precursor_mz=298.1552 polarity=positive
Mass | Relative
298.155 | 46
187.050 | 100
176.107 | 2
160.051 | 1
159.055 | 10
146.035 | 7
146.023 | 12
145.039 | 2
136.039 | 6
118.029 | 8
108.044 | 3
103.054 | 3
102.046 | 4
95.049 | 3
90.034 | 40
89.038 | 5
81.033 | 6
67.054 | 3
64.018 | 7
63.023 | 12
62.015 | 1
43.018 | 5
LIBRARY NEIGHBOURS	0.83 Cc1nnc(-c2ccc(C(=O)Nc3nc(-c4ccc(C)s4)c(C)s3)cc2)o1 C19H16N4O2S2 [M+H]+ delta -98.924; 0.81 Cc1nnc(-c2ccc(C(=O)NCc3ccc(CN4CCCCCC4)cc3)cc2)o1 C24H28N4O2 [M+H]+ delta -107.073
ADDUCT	[M+H]+
NEUTRAL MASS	297.1477
FORMULA	C17H19N3O2
FRAGMENTS	187.050 C10H7N2O2+; 159.055 C9H7N2O+; 118.029 C7H4NO+; 90.034 C6H4N+; 63.023 C5H3+
SMILES	Cc1nnc(-c2ccc(C(=O)N3CCC(C4CC4)C3)cc2)o1
INSTRUMENT	Orbitrap ID-X, MSn scans merged into one pseudo-MS2
COLLISION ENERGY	merged NCE 20/30/40/60
